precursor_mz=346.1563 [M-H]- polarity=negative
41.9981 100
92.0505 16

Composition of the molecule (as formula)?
C21H21N3O2
Write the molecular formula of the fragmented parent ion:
C21H20N3O2-
Which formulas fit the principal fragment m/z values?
92.0505 C6H6N-; 41.9981 CNO-
Propose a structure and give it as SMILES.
Cc1ccc(C(=O)NCCCNC(=O)c2cccc3ccccc23)cn1
Substance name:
6-methyl-N-{3-[(naphthalen-1-ylcarbonyl)amino]propyl}pyridine-3-carboxamide
Instrument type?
Orbitrap ID-X
Collision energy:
NCE 60%
